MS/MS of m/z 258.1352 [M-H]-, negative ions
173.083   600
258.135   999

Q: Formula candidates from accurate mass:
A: C13H25NS2 (-1.4 ppm), C8H17F4N5 (+1.8 ppm), C12H21NO5 (+1.9 ppm), C13H17N5O (-3.2 ppm)
Q: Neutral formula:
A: C13H17N5O
Q: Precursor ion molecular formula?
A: C13H16N5O-
Q: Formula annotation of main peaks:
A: 173.083 C9H9N4-
Q: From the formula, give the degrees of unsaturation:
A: 8
Q: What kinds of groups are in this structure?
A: amide, primary amine, benzene ring
Q: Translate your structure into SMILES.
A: CC(CN)C(=O)Nc1cccc(Cn2cncn2)c1
Q: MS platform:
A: Orbitrap ID-X
Q: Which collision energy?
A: 20% (normalized)
